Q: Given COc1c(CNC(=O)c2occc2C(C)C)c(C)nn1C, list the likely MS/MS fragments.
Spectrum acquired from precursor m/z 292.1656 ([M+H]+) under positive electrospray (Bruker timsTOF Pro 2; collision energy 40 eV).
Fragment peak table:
<5% | 91.055 [C7H7+] 95.061 [C5H7N2+] 109.029 [C6H5O2+] 109.067 [C7H9O+] 111.092 [C6H11N2+] 112.064 [C5H8N2O+]
5-30% | 123.056 [C6H7N2O+] 127.087 [C6H11N2O+] 137.060 [C8H9O2+]
>30% | 124.064 [C6H8N2O+] 139.087 [C7H11N2O+]
